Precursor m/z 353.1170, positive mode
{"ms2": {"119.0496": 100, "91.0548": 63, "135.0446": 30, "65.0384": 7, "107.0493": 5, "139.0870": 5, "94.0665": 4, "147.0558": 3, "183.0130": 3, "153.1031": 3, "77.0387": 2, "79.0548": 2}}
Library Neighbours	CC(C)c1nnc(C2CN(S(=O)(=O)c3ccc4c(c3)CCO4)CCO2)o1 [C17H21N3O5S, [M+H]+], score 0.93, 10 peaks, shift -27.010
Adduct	[M+H]+
Neutral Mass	352.1093
Candidate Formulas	C11H19Cl2FN8 (+1.0 ppm), C16H20N2O5S (+1.2 ppm), C16H18ClFN4O2 (-1.4 ppm), C18H17N4O2P (+2.3 ppm), C13H22Cl2N4O3 (+8.0 ppm); 106 CHNOPSFCl formulas within 10 ppm
Formula	C16H20N2O5S
Fragments	135.0446 C8H7O2+; 119.0496 C8H7O+; 91.0548 C7H7+
Smiles	C12COCCC1(C(N)=O)CN(S(=O)(=O)c1ccc3c(c1)CCO3)C2
Name	(3aR,7aR)-2-(2,3-dihydro-1-benzofuran-5-sulfonyl)-octahydropyrano[3,4-c]pyrrole-7a-carboxamide
Instrument	Bruker timsTOF Pro 2
Collision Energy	60 eV
Ccs	177.4
